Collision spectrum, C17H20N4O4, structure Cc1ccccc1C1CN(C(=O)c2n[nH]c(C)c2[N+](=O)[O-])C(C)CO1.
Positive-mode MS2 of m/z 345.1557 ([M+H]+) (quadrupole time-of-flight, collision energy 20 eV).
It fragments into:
{"mzs": [345.1566, 327.1452, 287.1144, 244.1081, 212.0670, 211.0829, 174.1286, 154.0259], "intensities": [100, 15, 21, 13, 9, 41, 15, 11]}
